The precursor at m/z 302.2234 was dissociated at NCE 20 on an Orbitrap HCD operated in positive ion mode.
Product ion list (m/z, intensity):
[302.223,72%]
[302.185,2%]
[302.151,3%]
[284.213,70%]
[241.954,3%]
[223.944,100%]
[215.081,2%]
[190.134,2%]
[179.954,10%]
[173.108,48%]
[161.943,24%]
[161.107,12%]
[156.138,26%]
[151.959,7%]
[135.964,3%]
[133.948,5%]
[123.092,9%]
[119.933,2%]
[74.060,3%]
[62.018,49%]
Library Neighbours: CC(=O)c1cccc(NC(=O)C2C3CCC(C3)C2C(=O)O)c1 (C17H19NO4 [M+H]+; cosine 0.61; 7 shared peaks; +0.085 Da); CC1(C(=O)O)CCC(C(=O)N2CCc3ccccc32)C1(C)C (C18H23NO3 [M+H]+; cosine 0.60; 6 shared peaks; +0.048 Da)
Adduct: [M+H]+
Candidate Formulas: C15H28FN3O2 (-1.4 ppm), C18H27N3O (+2.4 ppm), C8H25F2N9O (+3.7 ppm); 5 CHNOPSFCl formulas within 5 ppm
Formula: C18H27N3O
